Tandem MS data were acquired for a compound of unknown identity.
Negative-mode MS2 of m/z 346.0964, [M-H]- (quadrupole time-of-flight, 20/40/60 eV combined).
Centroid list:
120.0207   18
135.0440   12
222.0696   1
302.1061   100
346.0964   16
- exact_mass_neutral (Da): 347.1037
- Best-matching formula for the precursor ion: C17H17ClN3O3-
- Peak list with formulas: 302.1061 C16H17ClN3O-, 120.0207 C5H2N3O-
- Composition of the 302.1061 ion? C16H17ClN3O-
- Precursor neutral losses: CO2 (carbon dioxide) to 302.1061
- Provide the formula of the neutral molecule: C17H18ClN3O3
- Degree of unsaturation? 10
- Present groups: carboxylic acid; amide; benzene ring; aryl chloride
- Compound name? 5-{[1-(2-chlorophenyl)-2-methylpropyl](methyl)carbamoyl}pyrazine-2-carboxylic acid
- Proposed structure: CC(C)C(c1ccccc1Cl)N(C)C(=O)c1cnc(C(=O)O)cn1
